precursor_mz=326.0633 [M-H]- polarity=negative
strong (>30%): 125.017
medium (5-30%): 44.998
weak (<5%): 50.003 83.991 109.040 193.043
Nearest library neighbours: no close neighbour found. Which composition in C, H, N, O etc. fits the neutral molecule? C13H17N3O3S2. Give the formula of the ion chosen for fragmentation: C13H16N3O3S2-. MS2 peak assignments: 193.043 C9H9N2OS-, 125.017 C5H5N2S-. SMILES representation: O=C(Nc1nc2c(s1)CN(S(=O)(=O)C1CC1)CC2)C1CC1. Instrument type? Orbitrap ID-X. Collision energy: 60% (normalized).
